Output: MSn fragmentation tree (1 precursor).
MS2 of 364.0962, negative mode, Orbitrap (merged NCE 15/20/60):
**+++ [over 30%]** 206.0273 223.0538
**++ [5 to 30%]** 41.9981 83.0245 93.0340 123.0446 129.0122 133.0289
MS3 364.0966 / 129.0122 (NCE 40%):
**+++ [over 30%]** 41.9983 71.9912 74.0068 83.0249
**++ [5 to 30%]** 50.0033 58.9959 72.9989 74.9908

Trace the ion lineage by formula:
C16H18N3O5S-, minus C12H13NO4 gives C4H5N2OS-
Q: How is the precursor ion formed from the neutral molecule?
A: [M-H]-
Q: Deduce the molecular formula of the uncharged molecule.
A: C16H19N3O5S
Q: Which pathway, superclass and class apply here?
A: Amino acids and Peptides > β-lactams > Penicillins
Q: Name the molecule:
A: amoxicillin
Q: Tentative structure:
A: CC1(C)SC2C(NC(=O)C(N)c3ccc(O)cc3)C(=O)N2C1C(=O)O
Q: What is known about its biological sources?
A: Podophyllum peltatum, Arundo donax
